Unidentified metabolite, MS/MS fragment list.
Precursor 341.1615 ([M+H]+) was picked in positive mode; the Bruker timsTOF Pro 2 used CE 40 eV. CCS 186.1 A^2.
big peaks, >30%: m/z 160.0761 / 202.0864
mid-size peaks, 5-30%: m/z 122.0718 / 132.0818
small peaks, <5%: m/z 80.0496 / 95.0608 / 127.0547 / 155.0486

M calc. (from [M+H]+): 341.1615 - 1.0073 = 340.1542 Da
50 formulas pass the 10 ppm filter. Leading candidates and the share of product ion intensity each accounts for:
C11H20N10OS 0.0 ppm, 100%
C18H20N4O3 +2.0 ppm, 100%
C12H21N8O2P +5.0 ppm, 100%
Candidate C18H20N4O3 preferred (+2.0 ppm, RDBE 11); candidates such as C11H20N10OS achieve the same coverage only with more heteroatom kinds.
Main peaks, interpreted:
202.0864 C12H12NO2+, loss of C6H9N3O
160.0761 C10H10NO+, loss of C8H11N3O2
132.0818 C9H10N+, loss of C9H11N3O3
122.0718 C6H8N3+, loss of C12H13NO3
Fragmentation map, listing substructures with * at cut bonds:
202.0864 *C(=O)c1ccc2c(c1)CCCN2C(C)=O
132.0818 *c1ccc2c(c1)CCCN2*
122.0718 *CCNc1ncccn1
Candidate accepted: c1ccnc(NCCOC(=O)c2ccc3c(c2)CCCN3C(C)=O)n1, C18H20N4O3.
